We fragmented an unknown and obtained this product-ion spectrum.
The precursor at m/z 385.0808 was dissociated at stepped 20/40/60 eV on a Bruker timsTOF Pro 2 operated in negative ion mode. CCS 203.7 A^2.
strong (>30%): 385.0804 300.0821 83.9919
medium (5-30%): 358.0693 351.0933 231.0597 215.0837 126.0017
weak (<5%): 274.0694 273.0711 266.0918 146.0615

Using [M-H]-, the arithmetic 385.0808 + 1.0073 gives 386.0881 Da for M.
formula_candidates=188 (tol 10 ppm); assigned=C18H18N4O2S2; error=+2.5 ppm; rdbe=12
Peak-by-peak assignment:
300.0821 C15H14N3O2S-, loss of C3H3NS
231.0597 C12H11N2OS-, loss of C6H6N2OS
215.0837 C12H11N2O2-, loss of C6H6N2S2
126.0017 C5H4NOS-, loss of C13H13N3OS
83.9919 C3H2NS-, loss of C15H15N3O2S
Product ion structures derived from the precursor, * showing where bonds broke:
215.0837 *C(C)NC(=O)c1ccc(C(=O)NC(*)C)cc1
Candidate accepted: C(C)(NC(=O)c1ccc(C(=O)NC(C)c2cncs2)cc1)c1cncs1, C18H18N4O2S2.
